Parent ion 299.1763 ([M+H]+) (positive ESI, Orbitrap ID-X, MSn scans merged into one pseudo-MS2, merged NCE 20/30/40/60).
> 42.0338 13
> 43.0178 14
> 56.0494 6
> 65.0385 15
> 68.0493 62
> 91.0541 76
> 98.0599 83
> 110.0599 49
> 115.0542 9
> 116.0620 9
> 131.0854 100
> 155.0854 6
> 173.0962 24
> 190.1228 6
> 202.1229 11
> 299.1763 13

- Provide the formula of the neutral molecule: C18H22N2O2
- What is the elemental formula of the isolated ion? C18H23N2O2+
- What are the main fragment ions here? 131.0854 C10H11+, 98.0599 C5H8NO+, 91.0541 C7H7+
- Identify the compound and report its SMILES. Cc1noc(C)c1CNC(=O)CC1CCCc2ccccc21
